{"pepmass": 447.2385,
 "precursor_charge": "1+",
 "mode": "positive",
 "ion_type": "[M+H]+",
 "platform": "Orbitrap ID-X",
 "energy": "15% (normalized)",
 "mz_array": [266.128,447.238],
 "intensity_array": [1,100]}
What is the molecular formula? C26H30N4O3. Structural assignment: COc1ccc(CCNC(=O)C2CCN(c3ccc(-c4ccccc4)nn3)CC2)cc1OC.
